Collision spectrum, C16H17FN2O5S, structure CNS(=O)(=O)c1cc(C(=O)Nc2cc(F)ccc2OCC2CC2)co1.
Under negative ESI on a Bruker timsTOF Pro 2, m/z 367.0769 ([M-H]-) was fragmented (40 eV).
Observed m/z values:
"m/e","intensity"
"93.995","51"
"125.025","13"
"152.015","100"
"157.994","18"
"175.038","8"
"176.055","7"
"190.032","19"
"205.040","25"
"216.034","17"
"219.033","23"
"219.037","15"
"232.026","13"
Ion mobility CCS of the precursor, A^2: 189.5
